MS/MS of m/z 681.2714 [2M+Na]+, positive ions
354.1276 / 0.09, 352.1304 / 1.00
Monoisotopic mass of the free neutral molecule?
329.1409
Candidate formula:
C14H23N3O4S
Instrument:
Bruker timsTOF Pro 2
Energy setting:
20 eV
Collision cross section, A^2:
254.9
